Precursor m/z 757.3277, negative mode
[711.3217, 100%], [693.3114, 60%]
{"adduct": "[M+HCOO]-", "formula": "C35H52O15", "fragments": "711.3217 C35H51O15-; 693.3114 C35H49O14-", "neutral_losses": "CH2O2 (formic acid from the adduct) to 711.3217", "rdbe": "10", "class": "Steroid lactones", "groups": "lactone; aldehyde; alcohol; glycoside; steroid-type tetracycle", "smiles": "CC1OC(OC2CCC3(C=O)C(CCC4C3CCC3(C)C(C5=CC(=O)OC5)C(O)CC43O)C2)C(O)C(O)C1OC1OC(CO)C(O)C(O)C1O", "instrument": "Orbitrap ID-X", "collision_energy": "NCE 15"}
